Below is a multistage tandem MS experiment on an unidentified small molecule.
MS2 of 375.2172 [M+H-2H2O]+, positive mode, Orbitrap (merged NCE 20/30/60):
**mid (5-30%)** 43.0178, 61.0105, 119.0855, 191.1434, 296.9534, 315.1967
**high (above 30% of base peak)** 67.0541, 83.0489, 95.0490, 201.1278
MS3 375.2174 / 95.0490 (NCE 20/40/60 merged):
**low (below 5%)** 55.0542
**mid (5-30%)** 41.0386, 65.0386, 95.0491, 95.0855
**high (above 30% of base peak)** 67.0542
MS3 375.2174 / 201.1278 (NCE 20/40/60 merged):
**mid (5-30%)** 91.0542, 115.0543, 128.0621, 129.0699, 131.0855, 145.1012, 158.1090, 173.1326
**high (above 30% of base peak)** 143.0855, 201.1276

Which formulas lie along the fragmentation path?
C22H31O5+, minus C16H24O4 gives C6H7O+
C22H31O5+, minus C8H14O4 gives C14H17O+
1. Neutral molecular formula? C22H34O7
2. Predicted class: Prenol lipids / Triterpenoids
3. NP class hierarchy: Terpenoids; Diterpenoids; Labdane diterpenoids
4. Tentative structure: C1C(=O)C2(O)C(C)(OC1(C)C=C)C(OC(C)=O)C(O)C1C(C)(C)CCC(O)C12C
5. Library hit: forskolin
6. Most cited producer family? Lamiaceae
